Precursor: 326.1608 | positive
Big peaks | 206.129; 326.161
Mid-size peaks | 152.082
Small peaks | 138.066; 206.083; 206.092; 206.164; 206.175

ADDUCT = [M+H]+
FORMULA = C17H19N5O2
FRAGMENTS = 206.129 C11H16N3O+; 152.082 C7H10N3O+
SMILES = COc1cc(N2CCCC(COc3cc(C#N)ccn3)C2)ncn1
INSTRUMENT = Orbitrap ID-X
COLLISION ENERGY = NCE 20
